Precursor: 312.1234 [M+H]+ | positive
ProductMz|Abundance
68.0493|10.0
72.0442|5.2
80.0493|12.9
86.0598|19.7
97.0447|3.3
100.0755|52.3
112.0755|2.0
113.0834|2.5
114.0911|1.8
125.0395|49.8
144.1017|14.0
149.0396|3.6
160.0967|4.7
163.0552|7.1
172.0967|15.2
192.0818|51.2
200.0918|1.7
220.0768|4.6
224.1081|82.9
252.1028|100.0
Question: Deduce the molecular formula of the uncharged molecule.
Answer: C15H18FNO5
Question: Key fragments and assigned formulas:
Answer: 252.1028 C13H15FNO3+; 224.1081 C12H15FNO2+; 192.0818 C11H11FNO+; 125.0395 C7H6FO+; 100.0755 C5H10NO+
Question: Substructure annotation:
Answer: ester; amide; methoxy; benzene ring; pyrrolidine; aryl fluoride
Question: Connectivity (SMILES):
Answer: COC(=O)C1CC(OC)CN1C(=O)COc1ccc(F)cc1
Question: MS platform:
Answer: Orbitrap ID-X
Question: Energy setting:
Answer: 30% (normalized)
